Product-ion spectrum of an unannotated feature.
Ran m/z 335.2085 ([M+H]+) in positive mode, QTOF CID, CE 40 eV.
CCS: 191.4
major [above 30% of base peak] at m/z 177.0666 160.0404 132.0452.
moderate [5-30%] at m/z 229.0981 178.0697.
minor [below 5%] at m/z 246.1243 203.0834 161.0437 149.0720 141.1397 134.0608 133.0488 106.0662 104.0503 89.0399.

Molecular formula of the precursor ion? C17H27N4O3+. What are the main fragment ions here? 229.0981 C13H13N2O2+; 177.0666 C9H9N2O2+; 160.0404 C9H6NO2+; 132.0452 C8H6NO+; 89.0399 C7H5+. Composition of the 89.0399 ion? C7H5+. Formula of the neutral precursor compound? C17H26N4O3. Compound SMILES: CC(C)(O)CN1CCN(C(=O)c2ccc(CNC(N)=O)cc2)CC1.
